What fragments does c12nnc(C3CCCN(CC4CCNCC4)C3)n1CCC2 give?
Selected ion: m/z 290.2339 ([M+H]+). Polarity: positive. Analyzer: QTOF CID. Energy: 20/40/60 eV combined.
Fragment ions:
98.097   100% C6H12N+; 290.234   70% C16H28N5+; 193.145   57% C10H17N4+; 164.119   19% C9H14N3+
136.087   11% C7H10N3+; 96.081   6% C6H10N+; 124.087   5% C6H10N3+
